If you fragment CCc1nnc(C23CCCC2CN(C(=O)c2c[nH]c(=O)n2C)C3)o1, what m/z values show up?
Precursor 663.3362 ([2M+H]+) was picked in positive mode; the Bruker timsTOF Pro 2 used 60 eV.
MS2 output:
strong (>30%): 208.145 [C11H18N3O+] 234.124 [C12H16N3O2+]
medium (5-30%): 125.035 [C5H5N2O2+] 178.098 [C9H12N3O+] 191.118 [C11H15N2O+] 206.130 [C11H16N3O+] 332.173 [C16H22N5O3+]
weak (<5%): 114.066 [C4H8N3O+] 163.087 [C9H11N2O+] 165.103 [C9H13N2O+] 205.099 [C11H13N2O2+]
CCS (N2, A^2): 251.1
